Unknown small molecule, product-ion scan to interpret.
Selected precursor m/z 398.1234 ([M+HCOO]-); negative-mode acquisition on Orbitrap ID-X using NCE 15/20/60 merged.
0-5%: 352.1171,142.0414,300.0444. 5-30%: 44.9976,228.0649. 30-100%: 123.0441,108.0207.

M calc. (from [M+HCOO]-): 398.1234 - 44.9982 = 353.1252 Da
Considering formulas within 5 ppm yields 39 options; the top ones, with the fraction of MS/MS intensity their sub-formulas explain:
C14H20N5O4P -0.3 ppm, 99%
C15H20ClN5O3 -0.8 ppm, 99%
C10H17F2N7O5 -2.1 ppm, 99%
C20H19NO5 -3.2 ppm, 99%
C11H21F2N7S2 -4.5 ppm, 99%
Tie-break: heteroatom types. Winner C20H19NO5 (-3.2 ppm, RDBE 12); runner-up C14H20N5O4P needs more element kinds.
Proposed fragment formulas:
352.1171 C20H18NO5-, loss of formic acid from the adduct (CH2O2)
228.0649 C13H10NO3-, loss of C8H10O4
123.0441 C7H7O2-, loss of C14H13NO5
108.0207 C6H4O2-, loss of C15H16NO5
44.9976 CHO2-, loss of C20H19NO5
What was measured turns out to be COC(=O)c1ccc(C(=O)NCC#CCOc2ccccc2OC)cc1, i.e. C20H19NO5.
